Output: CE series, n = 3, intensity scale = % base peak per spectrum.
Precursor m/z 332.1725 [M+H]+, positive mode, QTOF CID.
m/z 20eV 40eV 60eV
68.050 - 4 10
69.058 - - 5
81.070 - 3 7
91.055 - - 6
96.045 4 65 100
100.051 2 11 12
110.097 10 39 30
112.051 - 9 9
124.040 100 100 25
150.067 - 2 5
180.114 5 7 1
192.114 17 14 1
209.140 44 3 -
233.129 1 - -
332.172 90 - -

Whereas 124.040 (C6H6NO2+) is the most intense fragment under gentle conditions, 96.045 (C5H6NO+) prevails under harsh ones.
What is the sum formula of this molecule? C16H21N5O3. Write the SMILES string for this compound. Cn1c(C2C(C3CC3)CCN2C(=O)CCc2ccon2)n[nH]c1=O.
